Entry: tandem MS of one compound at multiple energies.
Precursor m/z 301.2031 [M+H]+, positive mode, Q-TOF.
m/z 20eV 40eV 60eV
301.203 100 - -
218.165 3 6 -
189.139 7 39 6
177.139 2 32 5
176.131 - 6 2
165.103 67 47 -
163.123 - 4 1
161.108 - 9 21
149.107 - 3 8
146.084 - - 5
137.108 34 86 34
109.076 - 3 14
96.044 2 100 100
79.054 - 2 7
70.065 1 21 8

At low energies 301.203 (C17H25N4O+) dominates the spectrum; 96.044 (C5H6NO+) does so at high energies.
{"formula": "C17H24N4O", "smiles": "C1(c2nc3c(n2C)CCCC3)CCCN1Cc1ncc(C)o1"}
